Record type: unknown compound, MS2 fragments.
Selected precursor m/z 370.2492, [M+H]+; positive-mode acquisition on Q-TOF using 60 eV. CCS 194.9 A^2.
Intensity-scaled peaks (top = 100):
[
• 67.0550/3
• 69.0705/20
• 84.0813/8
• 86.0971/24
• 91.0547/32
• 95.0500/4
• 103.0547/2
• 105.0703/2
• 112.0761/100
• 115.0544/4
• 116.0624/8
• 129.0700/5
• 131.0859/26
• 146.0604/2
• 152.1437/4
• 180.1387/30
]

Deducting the [M+H]+ adduct from the precursor gives 370.2492 - 1.0073 = 369.2419 Da.
Q: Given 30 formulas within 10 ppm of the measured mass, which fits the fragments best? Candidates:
C22H31N3O2 +0.8 ppm, 81%
C19H32FN3O3 -2.3 ppm, 77%
C20H36NO3P -3.7 ppm, 79%
C15H28FN9O +5.0 ppm, 81%
Rather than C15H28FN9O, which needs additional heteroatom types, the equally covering C22H31N3O2 is selected (+0.8 ppm, RDBE 9).
Reading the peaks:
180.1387 C11H18NO+, loss of C11H14N2O
131.0859 C10H11+, loss of C12H21N3O2
112.0761 C6H10NO+, loss of C16H22N2O
91.0547 C7H7+, loss of C15H25N3O2; benzyl/tropylium
86.0971 C5H12N+, loss of C17H20N2O2
Matched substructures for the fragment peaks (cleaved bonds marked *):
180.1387 *C1CCC(C(=O)N2CCCCC2)C1
131.0859 *C1CCC1c1ccccc1
112.0761 *C(=O)N1CCCCC1
91.0547 *C(*)c1ccccc1
It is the C22H31N3O2 compound drawn as C1(C(=O)N2CCCCC2)CCC(NC(=O)NC2CCC2c2ccccc2)C1.
